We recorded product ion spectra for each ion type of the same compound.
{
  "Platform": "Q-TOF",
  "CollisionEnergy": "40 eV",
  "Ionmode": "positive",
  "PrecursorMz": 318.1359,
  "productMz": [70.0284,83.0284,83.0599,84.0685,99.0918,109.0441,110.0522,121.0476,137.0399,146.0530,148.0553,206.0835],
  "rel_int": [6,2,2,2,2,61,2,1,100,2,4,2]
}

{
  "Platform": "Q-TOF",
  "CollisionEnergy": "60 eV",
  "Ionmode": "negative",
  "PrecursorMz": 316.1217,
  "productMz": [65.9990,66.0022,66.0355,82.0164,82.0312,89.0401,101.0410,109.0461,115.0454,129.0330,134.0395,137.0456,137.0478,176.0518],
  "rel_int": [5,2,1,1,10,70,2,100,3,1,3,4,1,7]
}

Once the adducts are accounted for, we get 317.1286 from 318.1359 as [M+H]+, 317.1290 from 316.1217 as [M-H]-.
Formula: C15H16FN5O2
Fragments: from the [M+H]+ precursor, 148.0553 C9H7FN+; 137.0399 C8H6FO+; 109.0441 C7H6F+; 70.0284 C3H4NO+
Smiles: Cc1ccc(C(=O)N2CCN(C(=O)c3c[nH]nn3)CC2)cc1F
